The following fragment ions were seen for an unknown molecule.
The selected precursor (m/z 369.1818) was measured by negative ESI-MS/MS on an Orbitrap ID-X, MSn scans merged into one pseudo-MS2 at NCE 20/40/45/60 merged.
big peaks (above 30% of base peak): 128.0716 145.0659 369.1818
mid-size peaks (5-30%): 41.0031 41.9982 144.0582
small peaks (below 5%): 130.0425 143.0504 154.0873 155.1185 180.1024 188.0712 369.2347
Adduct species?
[M-H]-
Predicted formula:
C21H26N2O4
Translate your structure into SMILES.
Cc1cc2occ(C(=O)NC3CC(N(CC(=O)O)CC4CC4)C3)c2cc1C
